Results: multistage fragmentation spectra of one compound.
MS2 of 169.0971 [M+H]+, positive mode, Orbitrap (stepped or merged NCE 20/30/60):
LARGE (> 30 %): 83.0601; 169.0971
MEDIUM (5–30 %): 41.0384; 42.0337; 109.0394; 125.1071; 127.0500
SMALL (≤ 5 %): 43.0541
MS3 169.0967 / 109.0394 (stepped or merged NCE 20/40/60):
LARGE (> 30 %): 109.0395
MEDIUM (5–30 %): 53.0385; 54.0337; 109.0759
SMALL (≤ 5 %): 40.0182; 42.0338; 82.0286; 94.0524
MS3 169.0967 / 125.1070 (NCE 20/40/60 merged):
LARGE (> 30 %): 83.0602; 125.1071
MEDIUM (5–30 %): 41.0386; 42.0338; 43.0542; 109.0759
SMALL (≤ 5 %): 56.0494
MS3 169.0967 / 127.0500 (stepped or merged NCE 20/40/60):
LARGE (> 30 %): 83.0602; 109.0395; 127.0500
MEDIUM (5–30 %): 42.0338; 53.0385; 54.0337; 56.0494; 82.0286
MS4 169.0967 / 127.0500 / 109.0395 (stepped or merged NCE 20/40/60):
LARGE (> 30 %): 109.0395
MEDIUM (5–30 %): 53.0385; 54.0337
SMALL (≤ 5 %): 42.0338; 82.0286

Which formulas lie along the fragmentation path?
C8H13N2O2+, minus C3H8O gives C5H5N2O+
C8H13N2O2+, minus CO2 gives C7H13N2+
C8H13N2O2+, minus C3H6 gives C5H7N2O2+, minus H2O gives C5H5N2O+
1. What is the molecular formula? C8H12N2O2
2. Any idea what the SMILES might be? CC(C)c1c(C(=O)O)cnn1C
